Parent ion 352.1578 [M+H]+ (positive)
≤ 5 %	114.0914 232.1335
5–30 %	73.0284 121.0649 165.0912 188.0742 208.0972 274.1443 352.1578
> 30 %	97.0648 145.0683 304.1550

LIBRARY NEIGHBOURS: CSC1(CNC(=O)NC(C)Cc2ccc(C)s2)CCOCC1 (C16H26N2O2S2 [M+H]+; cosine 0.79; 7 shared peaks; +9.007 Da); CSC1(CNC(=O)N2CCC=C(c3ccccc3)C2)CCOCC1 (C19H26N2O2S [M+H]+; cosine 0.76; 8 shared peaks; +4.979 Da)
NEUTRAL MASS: 351.1504
FORMULA: C18H25NO4S
FRAGMENTS: 304.1550 C17H22NO4+, 208.0972 C11H14NO3+, 165.0912 C10H13O2+, 145.0683 C7H13OS+, 97.0648 C6H9O+
SMILES: CSC1(CNC(=O)C2OCCOC2c2ccccc2)CCOCC1
NAME: rac-(2R,3R)-N-{[4-(methylsulfanyl)oxan-4-yl]methyl}-3-phenyl-1,4-dioxane-2-carboxamide
INSTRUMENT: Orbitrap ID-X
COLLISION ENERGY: NCE 15
